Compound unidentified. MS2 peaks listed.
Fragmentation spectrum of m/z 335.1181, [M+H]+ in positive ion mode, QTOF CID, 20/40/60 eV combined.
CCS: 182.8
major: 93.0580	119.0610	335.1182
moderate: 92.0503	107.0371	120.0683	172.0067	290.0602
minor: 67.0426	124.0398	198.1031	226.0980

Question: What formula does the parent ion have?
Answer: C15H19N4O3S+
Question: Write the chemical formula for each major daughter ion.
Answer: 120.0683 C7H8N2+, 119.0610 C7H7N2+, 93.0580 C6H7N+
Question: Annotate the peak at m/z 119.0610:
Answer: C7H7N2+
Question: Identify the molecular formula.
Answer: C15H18N4O3S
Question: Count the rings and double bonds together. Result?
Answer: 9
Question: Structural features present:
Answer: amide, aniline nitrogen, sulfonamide, pyridine
Question: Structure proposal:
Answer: CN(C)C(=O)c1cc(S(=O)(=O)N2CCc3ccncc32)cn1C
